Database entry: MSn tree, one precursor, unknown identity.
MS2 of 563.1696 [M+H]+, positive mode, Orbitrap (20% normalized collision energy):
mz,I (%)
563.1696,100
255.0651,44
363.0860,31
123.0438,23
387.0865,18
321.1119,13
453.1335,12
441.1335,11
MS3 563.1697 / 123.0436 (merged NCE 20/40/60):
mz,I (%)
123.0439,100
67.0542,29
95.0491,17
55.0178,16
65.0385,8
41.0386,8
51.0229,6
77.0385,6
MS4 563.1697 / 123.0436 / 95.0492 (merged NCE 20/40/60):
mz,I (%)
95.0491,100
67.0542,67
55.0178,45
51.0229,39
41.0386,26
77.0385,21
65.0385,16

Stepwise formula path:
C34H27O8+, minus C27H20O6 gives C7H7O2+, minus CO gives C6H7O+
- Best-fit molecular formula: C34H26O8
- Ontology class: 2-arylbenzofuran flavonoids
- Proposed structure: CC1=CC2c3c(O)cc(-c4cc5ccc(O)cc5o4)cc3OC3(c4ccc(O)cc4O)Oc4cc(O)ccc4C(C1)C23
- What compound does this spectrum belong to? Albanol A
